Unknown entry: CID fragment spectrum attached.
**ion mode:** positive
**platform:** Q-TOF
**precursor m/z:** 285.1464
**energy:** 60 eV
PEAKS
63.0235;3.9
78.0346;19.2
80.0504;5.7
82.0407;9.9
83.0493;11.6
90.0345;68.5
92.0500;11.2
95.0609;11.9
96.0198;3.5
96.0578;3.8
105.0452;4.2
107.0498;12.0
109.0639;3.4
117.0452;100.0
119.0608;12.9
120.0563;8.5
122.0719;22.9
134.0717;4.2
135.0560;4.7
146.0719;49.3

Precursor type [M+H]+; M(neutral) = 285.1464 - 1.0073 = 284.1391 Da.
Formula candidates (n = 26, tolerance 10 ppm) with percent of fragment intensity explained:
C14H16N6O +2.0 ppm, 100%
C11H17FN6O2 -2.0 ppm, 100%
C12H21N4O2P -3.8 ppm, 100%
Rather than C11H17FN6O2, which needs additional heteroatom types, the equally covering C14H16N6O is selected (+2.0 ppm, RDBE 10).
Fragment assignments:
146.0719 C8H8N3+, loss of C6H9N3O
122.0719 C6H8N3+, loss of C8H9N3O
119.0608 C7H7N2+, loss of C7H10N4O
117.0452 C7H5N2+, loss of C7H12N4O
90.0345 C6H4N+, loss of C8H13N5O
83.0493 C5H7O+, loss of C9H10N6
78.0346 C5H4N+, loss of C9H13N5O
Fragment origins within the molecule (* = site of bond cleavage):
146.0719 *CNc1ccc(C)c(C#N)n1
119.0608 *c1ccc(C)c(C#N)n1
117.0452 *c1ccc(C)c(C#N)n1
90.0345 *c1ccc(C)c(*)n1
Hence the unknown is n1cn[nH]c1C1OCCC1CNc1ccc(C)c(C#N)n1, corresponding to C14H16N6O.
